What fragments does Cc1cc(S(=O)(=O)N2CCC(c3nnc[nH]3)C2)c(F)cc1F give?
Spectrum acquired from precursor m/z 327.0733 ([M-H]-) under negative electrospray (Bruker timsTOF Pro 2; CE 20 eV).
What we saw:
108.057 (35)
127.037 (24)
173.008 (45)
190.999 (41)
228.025 (136)
243.105 (62)
279.062 (30)
307.068 (999)
327.073 (979)
